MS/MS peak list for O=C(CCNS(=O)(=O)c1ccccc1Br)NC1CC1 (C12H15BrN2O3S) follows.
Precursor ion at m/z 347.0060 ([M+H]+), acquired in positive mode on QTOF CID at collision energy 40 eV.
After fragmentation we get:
154.9499[1.000] [C6H4Br+]|218.9119[0.757] [C6H4BrO2S+]|182.9579[0.125]|182.9523[0.052]|
94.0407[0.051] [C6H6O+]|247.9363[0.039] [C7H7BrNO2S+]|249.9379[0.028]|221.9080[0.028]
